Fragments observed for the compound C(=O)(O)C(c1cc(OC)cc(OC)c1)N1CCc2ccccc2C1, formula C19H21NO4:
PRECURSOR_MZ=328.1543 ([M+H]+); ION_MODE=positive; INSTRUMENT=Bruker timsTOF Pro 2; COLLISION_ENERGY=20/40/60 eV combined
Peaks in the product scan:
{139.076, 100%}
{328.155, 98%}
{195.066, 97%}
{132.081, 64%}
{134.097, 54%}
{284.165, 49%}
{267.139, 46%}
{124.052, 40%}
{129.070, 34%}
{163.039, 31%}
{151.076, 31%}
{77.039, 18%}
{108.057, 16%}
{282.149, 12%}
{105.070, 12%}
{167.071, 12%}
{135.044, 11%}
{96.057, 10%}
{107.049, 10%}
{119.086, 10%}
